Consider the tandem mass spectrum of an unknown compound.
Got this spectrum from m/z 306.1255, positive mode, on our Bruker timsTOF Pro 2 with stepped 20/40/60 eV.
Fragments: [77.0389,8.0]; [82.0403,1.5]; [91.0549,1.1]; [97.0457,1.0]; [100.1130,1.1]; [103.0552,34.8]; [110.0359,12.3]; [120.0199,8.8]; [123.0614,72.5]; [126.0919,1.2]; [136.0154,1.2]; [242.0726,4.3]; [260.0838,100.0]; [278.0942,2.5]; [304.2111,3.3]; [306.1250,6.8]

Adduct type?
[M+H]+
Best-fit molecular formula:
C15H16FN3O3
Title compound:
ethyl 5-[2-(3-fluorophenyl)propanamido]-1H-pyrazole-3-carboxylate
Best-matching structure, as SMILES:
CCOC(=O)c1cc(NC(=O)C(C)c2cccc(F)c2)[nH]n1
